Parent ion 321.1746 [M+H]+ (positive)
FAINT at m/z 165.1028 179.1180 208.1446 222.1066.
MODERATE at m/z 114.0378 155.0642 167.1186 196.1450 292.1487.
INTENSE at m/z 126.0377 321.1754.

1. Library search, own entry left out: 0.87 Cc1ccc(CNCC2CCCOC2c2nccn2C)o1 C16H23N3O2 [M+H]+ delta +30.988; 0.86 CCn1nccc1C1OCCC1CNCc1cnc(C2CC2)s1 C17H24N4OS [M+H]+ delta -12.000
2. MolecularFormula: C16H24N4OS
3. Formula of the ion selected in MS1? C16H25N4OS+
4. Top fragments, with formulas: 292.1487 C15H22N3OS+, 196.1450 C10H18N3O+, 126.0377 C6H8NS+
5. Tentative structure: CCn1nccc1C1OCCC1CNCc1sc(C)nc1C
6. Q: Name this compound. [(2,4-dimethyl-1,3-thiazol-5-yl)methyl]({[(2R,3S)-2-(1-ethyl-1H-pyrazol-5-yl)oxolan-3-yl]methyl})amine
7. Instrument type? Bruker timsTOF Pro 2
8. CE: 20 eV
9. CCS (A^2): 169.2
